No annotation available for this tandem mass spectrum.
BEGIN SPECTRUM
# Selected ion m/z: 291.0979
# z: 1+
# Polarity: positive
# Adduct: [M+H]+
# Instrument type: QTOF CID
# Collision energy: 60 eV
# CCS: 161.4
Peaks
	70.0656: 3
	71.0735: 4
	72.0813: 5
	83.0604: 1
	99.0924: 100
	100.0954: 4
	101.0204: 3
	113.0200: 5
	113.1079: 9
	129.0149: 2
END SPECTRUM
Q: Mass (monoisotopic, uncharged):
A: 290.0901
Q: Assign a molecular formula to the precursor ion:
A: C12H17F2N2O2S+
Q: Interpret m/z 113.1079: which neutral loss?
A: C6H4F2O2S
Q: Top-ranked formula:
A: C12H16F2N2O2S
Q: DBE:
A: 5
Q: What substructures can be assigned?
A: secondary amine; sulfonamide; benzene ring; piperazine; aryl fluoride
Q: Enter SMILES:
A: CC1CN(S(=O)(=O)c2ccc(F)cc2F)CC(C)N1
Q: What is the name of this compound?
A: 1-(2,4-difluorobenzenesulfonyl)-3,5-dimethylpiperazine
